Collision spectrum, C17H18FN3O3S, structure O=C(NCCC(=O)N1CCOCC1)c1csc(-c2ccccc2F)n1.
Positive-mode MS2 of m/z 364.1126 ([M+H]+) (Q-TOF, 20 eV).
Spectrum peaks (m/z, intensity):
m/z;intensidad
277.0448;100
364.1130;17
235.0341;14
223.0342;7
279.0418;6
206.0075;3
205.0232;2
142.0867;2
CCS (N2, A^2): 188.7
